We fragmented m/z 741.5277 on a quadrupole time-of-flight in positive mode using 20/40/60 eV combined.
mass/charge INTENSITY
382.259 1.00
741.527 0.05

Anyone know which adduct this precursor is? [2M+Na]+
Neutral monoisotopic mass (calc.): 359.2685
Which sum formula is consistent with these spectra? C20H33N5O
Formula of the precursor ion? C40H66N10NaO2+
